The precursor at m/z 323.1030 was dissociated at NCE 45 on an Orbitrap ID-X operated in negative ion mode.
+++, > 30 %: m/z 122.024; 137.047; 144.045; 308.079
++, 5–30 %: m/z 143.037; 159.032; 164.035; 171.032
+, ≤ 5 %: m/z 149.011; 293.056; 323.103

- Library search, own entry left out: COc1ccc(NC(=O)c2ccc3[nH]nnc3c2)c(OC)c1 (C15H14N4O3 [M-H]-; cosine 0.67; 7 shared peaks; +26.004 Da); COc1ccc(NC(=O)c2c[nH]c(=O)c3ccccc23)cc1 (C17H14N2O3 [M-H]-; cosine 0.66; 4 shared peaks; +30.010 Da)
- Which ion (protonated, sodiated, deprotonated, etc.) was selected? [M-H]-
- Formulas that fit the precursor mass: C16H18F2N2OS (-1.6 ppm), C18H16N2O4 (-2.3 ppm), C11H18F6N2S (+2.4 ppm); 31 CHNOPSFCl formulas within 5 ppm
- Assigned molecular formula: C18H16N2O4
- Determine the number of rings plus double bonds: 12
- Suggested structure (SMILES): COc1ccc(NC(=O)c2c[nH]c3ccccc3c2=O)c(OC)c1
